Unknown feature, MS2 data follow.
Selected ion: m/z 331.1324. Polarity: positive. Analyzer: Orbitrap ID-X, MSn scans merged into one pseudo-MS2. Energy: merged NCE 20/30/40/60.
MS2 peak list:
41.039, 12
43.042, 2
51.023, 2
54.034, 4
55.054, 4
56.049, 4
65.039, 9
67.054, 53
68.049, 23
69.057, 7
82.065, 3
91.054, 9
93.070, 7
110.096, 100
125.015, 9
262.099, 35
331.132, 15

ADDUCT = [M+H]+
NEUTRAL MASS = 330.1247
DIAGNOSTIC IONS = 125.015 = chlorobenzyl, 91.054 = benzyl/tropylium
FORMULA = C17H19ClN4O
SMILES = O=C(Cc1ccc(Cl)cc1)N1C2CCC1CC(n1ccnn1)C2
